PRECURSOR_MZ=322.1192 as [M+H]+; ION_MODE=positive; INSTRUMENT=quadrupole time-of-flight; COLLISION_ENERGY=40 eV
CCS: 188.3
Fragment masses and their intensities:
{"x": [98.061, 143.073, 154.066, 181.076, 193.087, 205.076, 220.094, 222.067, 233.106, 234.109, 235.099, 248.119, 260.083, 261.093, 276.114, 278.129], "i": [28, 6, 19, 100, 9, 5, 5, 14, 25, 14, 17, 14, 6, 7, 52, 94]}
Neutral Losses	CO2 (carbon dioxide) to 278.129; CH2O2 (formic acid (or H2O + CO)) to 276.114
Formula	C18H15N3O3
Groups	carboxylic acid; benzene ring; pyridine; pyrimidine
Smiles	Cc1nc(C=Cc2ccc3cnccc3c2)[nH]c(=O)c1CC(=O)O
